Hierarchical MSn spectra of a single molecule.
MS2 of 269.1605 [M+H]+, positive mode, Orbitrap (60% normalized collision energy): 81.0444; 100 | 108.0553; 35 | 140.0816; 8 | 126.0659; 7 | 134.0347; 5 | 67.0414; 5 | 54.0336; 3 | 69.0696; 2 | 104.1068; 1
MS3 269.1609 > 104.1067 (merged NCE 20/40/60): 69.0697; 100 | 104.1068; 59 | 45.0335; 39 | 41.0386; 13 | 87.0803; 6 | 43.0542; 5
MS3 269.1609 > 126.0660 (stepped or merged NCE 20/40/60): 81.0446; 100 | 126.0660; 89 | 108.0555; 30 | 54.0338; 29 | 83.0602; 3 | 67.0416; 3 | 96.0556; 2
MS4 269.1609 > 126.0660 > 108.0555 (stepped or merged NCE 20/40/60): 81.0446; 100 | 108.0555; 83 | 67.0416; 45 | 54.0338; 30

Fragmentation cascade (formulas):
C12H21N4O3+ -(C7H7N3O2)-> C5H14NO+
C12H21N4O3+ -(C7H13NO2)-> C5H8N3O+ -(H2O)-> C5H6N3+
So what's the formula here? C12H20N4O3. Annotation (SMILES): COCc1ccnc(NC(=O)NC(CO)C(C)C)n1.
